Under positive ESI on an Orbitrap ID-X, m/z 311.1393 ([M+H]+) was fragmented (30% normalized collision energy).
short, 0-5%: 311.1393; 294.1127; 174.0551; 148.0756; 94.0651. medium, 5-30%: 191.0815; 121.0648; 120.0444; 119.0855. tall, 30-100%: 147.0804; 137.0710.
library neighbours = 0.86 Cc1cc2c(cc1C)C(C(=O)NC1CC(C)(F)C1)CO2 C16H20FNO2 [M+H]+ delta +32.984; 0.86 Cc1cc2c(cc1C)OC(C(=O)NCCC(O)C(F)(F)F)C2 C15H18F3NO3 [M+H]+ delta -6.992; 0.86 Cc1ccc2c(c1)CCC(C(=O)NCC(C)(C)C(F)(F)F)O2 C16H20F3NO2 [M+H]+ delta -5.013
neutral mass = 310.1317
formula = C18H18N2O3
precursor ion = C18H19N2O3+
neutral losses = H3N (ammonia) to 294.1127
smiles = Cc1ccc2c(c1)CCC(C(=O)Nc1ccc(C(N)=O)cc1)O2
name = N-(4-carbamoylphenyl)-6-methyl-3,4-dihydro-2H-1-benzopyran-2-carboxamide
